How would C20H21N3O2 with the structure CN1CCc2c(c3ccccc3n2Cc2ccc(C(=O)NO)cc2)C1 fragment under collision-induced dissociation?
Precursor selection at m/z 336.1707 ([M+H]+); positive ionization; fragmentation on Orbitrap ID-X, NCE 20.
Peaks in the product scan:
44.0493, 0.09 C2H6N+
132.0440, 0.02 C8H6NO+
293.1288, 1.00 C18H17N2O2+
